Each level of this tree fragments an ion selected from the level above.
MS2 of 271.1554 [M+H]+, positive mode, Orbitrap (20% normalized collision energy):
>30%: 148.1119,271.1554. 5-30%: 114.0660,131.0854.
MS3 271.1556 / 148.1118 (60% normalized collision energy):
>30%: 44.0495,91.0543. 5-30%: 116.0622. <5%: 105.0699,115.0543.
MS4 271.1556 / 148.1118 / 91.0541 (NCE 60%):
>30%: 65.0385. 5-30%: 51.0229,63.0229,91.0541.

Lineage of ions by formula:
C15H19N4O+, minus C5H5N3O gives C10H14N+, minus C3H7N gives C7H7+
formula: C15H18N4O
smiles: C1c2ccccc2CN(C(=O)Cc2n[nH]c(C)n2)C1C
